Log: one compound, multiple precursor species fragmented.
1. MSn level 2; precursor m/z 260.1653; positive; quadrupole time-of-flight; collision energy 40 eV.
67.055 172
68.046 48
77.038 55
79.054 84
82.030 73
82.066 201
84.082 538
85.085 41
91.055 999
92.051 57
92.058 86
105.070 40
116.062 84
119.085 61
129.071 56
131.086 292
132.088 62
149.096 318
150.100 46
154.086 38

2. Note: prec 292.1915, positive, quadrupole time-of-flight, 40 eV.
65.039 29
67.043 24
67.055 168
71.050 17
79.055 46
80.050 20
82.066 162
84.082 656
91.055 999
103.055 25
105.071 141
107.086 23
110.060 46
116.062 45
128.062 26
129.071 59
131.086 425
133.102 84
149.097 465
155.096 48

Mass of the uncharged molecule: 291.1842 from 260.1653 as [M+H-CH3OH]+, 291.1842 from 292.1915 as [M+H]+.
formula	C17H25NO3
fragments	from the [M+H]+ precursor, 149.097 C10H13O+, 131.086 C10H11+, 91.055 C7H7+, 84.082 C5H10N+, 67.055 C5H7+
smiles	COC1(CNC(=O)C(C)(O)C(C)c2ccccc2)CCC1
name	2-hydroxy-N-[(1-methoxycyclobutyl)methyl]-2-methyl-3-phenylbutanamide
